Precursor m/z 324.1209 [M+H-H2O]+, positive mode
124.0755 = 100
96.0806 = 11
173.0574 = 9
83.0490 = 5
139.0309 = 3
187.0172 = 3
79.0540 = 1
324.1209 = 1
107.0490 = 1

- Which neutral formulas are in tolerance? C8H20F4N5O3P (+0.6 ppm), C12H24NO8P (+0.7 ppm), C17H18F3NO3 (+0.9 ppm), C14H19F4NO4 (-2.4 ppm), C7H19F4N7O2S (-4.5 ppm); 32 CHNOPSFCl formulas within 5 ppm
- State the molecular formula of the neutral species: C17H18F3NO3
- Fragment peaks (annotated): 173.0574 C9H8F3+, 124.0755 C7H10NO+, 96.0806 C6H10N+, 83.0490 C5H7O+
- Compound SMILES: c1cc(C(F)(F)F)ccc1CCC(=O)NCC(C)(O)c1ccco1
- Instrument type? Orbitrap ID-X
- Collision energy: 30% (normalized)
